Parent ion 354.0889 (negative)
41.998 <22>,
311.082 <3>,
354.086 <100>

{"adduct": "[M-H]-", "neutral_mass": "355.0957", "candidate_formulas": "C16H16F3N3OS (-1.2 ppm), C21H13N3O3 (+1.4 ppm), C10H15F6N3O4 (-1.4 ppm), C12H22ClN3O5S (-2.0 ppm), C12H19ClF5NO3 (-3.3 ppm); 48 CHNOPSFCl formulas within 5 ppm", "formula": "C21H13N3O3", "fragments": "41.998 CNO-", "groups": "lactam, phenol, benzene ring, pyrimidine", "smiles": "c1cc(O)c2c(c1)C(=O)Nc1ccccc1-c1nc3ccccc3c(=O)n1-2", "reported_from": "Malbranchea circinata", "instrument": "Orbitrap ID-X", "collision_energy": "20% (normalized)"}
